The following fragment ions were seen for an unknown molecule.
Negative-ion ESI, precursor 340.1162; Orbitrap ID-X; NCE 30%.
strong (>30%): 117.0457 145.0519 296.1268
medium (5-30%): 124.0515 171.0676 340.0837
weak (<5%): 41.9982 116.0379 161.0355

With [M-H]- as the ion type, we get M = 340.1162 + 1.0073 = 341.1235.
32 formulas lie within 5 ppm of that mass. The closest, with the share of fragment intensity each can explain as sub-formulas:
C15H15N7O3 -0.5 ppm, 100%
C12H16FN7O4 -3.8 ppm, 100%
C15H18ClF2N5 +4.7 ppm, 82%
Equal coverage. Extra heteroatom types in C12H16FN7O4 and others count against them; C15H15N7O3 stands (-0.5 ppm, RDBE 12).
Which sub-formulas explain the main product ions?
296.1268 C14H14N7O-, loss of carbon dioxide (CO2)
171.0676 C9H7N4-, loss of C6H7N3O3
145.0519 C7H5N4-, loss of C8H9N3O3
124.0515 C5H6N3O-, loss of C10H8N4O2
Interpreted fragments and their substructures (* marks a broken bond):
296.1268 *c1ccc(-c2cn(CCNC(=O)c3cnn(C)c3)nn2)nc1
171.0676 *CCn1cc(-c2ccc(*)cn2)nn1
145.0519 *c1ccc(-c2cn(*)nn2)nc1
124.0515 *NC(=O)c1cnn(C)c1
Formula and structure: C15H15N7O3; Cn1cc(C(=O)NCCn2cc(-c3ccc(C(=O)O)cn3)nn2)cn1
